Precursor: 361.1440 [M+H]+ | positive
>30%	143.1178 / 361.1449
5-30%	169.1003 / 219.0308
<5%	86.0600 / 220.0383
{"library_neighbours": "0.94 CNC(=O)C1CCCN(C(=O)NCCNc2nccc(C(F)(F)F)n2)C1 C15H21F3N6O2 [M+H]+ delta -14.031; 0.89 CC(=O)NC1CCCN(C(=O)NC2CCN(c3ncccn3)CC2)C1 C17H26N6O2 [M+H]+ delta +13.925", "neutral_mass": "360.1353", "formula": "C18H21ClN4O2", "smiles": "Cc1[nH]c(-c2cccc(Cl)c2)nc1C(=O)N1CC2OCCN(C)C2C1", "instrument": "Bruker timsTOF Pro 2", "collision_energy": "20 eV", "ccs": "198.3"}
